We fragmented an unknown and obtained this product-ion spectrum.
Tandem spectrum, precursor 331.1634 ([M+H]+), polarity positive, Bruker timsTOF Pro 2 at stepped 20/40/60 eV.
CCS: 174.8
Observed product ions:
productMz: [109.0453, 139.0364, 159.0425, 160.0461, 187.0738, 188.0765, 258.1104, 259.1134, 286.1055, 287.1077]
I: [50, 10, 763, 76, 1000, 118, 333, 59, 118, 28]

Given [M+H]+, one obtains M = 331.1634 - 1.0073 = 330.1561 Da.
Formula: C16H21F3N2O2, +1.9 ppm, RDBE 6 (one of 46 candidates at 10 ppm).
Taking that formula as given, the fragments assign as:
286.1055 C14H15F3NO2+, loss of dimethylamine or ethylamine (C2H7N)
258.1104 C13H15F3NO+, loss of C3H7NO
187.0738 C10H10F3+, loss of C6H12N2O2
109.0453 C7H6F+, loss of C9H16F2N2O2
Result: N-[1-(dimethylcarbamoyl)ethyl]-2-methyl-2-[3-(trifluoromethyl)phenyl]propanamide | C16H21F3N2O2 | CC(NC(=O)C(C)(C)c1cccc(C(F)(F)F)c1)C(=O)N(C)C
